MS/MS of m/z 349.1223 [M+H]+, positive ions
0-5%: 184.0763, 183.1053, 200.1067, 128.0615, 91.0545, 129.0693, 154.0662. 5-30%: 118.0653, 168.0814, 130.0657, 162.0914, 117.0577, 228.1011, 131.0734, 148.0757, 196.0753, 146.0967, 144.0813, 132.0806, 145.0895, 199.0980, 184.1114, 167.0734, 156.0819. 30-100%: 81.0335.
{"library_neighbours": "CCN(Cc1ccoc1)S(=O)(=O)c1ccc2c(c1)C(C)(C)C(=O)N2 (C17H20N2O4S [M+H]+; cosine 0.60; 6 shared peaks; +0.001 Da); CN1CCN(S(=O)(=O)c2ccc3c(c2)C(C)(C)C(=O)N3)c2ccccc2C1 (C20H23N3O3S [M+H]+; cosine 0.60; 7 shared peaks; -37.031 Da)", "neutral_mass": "348.1144", "formula": "C17H20N2O4S", "precursor_ion": "C17H21N2O4S+", "smiles": "CC(=O)N1c2ccc(S(=O)(=O)N(C)Cc3ccoc3)cc2CC1C", "instrument": "Bruker timsTOF Pro 2", "collision_energy": "60 eV", "ccs": "182.3"}
